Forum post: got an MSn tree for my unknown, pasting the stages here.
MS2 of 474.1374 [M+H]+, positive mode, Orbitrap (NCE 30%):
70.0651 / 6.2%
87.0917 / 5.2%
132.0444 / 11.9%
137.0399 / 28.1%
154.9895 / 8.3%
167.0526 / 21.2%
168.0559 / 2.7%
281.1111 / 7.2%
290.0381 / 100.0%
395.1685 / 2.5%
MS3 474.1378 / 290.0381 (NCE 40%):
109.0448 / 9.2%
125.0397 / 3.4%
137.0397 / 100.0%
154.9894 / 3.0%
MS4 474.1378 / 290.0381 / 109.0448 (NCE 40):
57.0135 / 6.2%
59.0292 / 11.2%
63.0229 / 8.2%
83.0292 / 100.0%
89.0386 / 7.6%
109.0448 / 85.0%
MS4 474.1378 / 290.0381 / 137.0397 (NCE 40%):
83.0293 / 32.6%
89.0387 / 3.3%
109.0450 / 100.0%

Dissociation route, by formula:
C27H22ClFN3O2+, minus C12H12N2 gives C15H10ClFNO2+, minus C8H4ClNO2 gives C7H6F+
C27H22ClFN3O2+, minus C12H12N2 gives C15H10ClFNO2+, minus C7H4ClNO gives C8H6FO+
FORMULA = C27H21ClFN3O2
CLASS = Anilides
NAME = Lixivaptan
SMILES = c12cccn1Cc1ccccc1N(C(=O)c1ccc(NC(=O)c3cc(F)ccc3C)cc1Cl)C2
